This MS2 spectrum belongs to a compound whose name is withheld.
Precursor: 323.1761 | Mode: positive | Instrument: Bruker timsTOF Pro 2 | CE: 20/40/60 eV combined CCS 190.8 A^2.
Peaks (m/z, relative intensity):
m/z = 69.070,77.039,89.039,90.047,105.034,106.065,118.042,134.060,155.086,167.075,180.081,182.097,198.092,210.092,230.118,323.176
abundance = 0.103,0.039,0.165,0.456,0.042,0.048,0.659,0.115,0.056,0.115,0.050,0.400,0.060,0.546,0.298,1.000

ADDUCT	[M+H]+
NEUTRAL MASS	322.1681
FRAGMENTS	230.118 C14H16NO2+; 210.092 C14H12NO+; 182.097 C13H12N+; 118.042 C8H6O+; 90.047 C7H6+
FORMULA	C20H22N2O2
RDBE	11
SMILES	O=C(Nc1ccccc1)c1ccc(CNC(=O)C2CCCC2)cc1
